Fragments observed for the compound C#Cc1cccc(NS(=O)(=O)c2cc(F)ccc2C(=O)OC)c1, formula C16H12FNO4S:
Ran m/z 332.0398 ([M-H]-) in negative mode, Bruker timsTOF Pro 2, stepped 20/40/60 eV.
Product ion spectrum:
93.015:4.0, 95.031:9.9, 114.035:4.2, 115.043:6.6, 116.051:22.5, 142.030:8.4, 188.051:13.2, 208.058:37.0, 235.045:18.2, 236.052:29.3, 268.079:24.7, 300.014:15.7, 332.040:100.0
CCS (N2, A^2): 169.7
